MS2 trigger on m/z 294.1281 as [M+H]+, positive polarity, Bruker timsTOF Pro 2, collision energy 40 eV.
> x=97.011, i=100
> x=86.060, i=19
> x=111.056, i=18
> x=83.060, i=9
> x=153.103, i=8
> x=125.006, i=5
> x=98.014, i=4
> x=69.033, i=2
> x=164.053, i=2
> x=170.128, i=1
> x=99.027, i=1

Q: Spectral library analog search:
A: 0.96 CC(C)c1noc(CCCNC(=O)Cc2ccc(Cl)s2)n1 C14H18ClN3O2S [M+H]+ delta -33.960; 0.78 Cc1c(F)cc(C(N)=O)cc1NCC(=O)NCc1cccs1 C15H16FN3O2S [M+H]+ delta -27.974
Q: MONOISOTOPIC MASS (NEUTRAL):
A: 293.1198
Q: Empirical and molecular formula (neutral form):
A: C14H19N3O2S
Q: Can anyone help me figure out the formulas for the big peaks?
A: 153.103 C8H13N2O+; 111.056 C5H7N2O+; 97.011 C5H5S+; 86.060 C4H8NO+; 83.060 C4H7N2+
Q: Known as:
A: N-{3-[3-(propan-2-yl)-1,2,4-oxadiazol-5-yl]propyl}-2-(thiophen-2-yl)acetamide
Q: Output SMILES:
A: CC(C)c1noc(CCCNC(=O)Cc2cccs2)n1
